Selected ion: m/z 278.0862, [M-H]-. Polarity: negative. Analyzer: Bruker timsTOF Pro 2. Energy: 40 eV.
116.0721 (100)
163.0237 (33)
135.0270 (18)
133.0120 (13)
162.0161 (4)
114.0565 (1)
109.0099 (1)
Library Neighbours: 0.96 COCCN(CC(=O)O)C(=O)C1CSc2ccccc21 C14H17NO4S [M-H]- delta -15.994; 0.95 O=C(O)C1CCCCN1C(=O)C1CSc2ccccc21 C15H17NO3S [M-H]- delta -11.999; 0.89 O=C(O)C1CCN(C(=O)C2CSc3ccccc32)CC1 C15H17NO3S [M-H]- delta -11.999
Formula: C14H17NO3S
Groups: carboxylic acid; amide; thioether; benzene ring
Smiles: CCCN(CC(=O)O)C(=O)C1CSc2ccccc21
